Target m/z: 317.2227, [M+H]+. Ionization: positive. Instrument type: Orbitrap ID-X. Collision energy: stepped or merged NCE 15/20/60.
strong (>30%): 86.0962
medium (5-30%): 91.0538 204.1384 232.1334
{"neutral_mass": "316.2151", "precursor_ion": "C19H29N2O2+", "fragments": "232.1334 C14H18NO2+, 204.1384 C13H18NO+, 91.0538 C7H7+, 86.0962 C5H12N+", "neutral_losses": "C5H11N (piperidine) to 232.1334", "diagnostic_ions": "91.0538 = benzyl/tropylium, 86.0962 = leucine/isoleucine immonium", "formula": "C19H28N2O2", "rdbe": "7", "groups": "amide; benzene ring; piperidine", "smiles": "CC(C)CC(NC(=O)Cc1ccccc1)C(=O)N1CCCCC1"}
